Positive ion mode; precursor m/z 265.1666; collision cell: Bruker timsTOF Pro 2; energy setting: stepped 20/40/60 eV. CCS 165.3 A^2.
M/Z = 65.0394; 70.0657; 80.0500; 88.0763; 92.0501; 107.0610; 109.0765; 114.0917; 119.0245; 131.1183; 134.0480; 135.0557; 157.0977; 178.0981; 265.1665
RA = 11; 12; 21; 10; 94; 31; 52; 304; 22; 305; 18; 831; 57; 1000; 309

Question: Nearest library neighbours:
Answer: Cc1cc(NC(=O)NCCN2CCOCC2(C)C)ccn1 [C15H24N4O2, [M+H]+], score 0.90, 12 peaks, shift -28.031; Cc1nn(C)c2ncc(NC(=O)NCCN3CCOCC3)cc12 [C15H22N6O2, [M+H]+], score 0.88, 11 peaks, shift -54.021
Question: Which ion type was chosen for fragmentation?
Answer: [M+H]+
Question: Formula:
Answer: C13H20N4O2
Question: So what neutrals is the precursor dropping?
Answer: C4H9NO (morpholine) to 178.0981
Question: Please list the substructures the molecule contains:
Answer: tertiary amine; urea; pyridine; morpholine
Question: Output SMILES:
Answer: Cc1cnccc1NC(=O)NCCN1CCOCC1
